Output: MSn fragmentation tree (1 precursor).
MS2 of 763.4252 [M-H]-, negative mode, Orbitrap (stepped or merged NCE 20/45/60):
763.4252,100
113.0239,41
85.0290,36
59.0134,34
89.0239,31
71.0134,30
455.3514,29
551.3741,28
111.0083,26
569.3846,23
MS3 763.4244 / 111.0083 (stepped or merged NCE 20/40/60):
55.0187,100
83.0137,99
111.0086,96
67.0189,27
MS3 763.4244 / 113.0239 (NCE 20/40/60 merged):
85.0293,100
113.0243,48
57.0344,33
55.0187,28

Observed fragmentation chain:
C41H63O13-, minus C36H60O10 gives C5H3O3-
C41H63O13-, minus C36H58O10 gives C5H5O3-
FORMULA: C41H64O13
NP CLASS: Terpenoids; Triterpenoids
NAME: Momordin Ic
SMILES: CC1(C)CCC2(C(=O)O)CCC3(C)C(=CCC4C5(C)CCC(OC6OC(C(=O)O)C(O)C(OC7OCC(O)C(O)C7O)C6O)C(C)(C)C5CCC43C)C2C1
REPORTED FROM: Momordica cochinchinensis, Anredera baselloides and 1 more
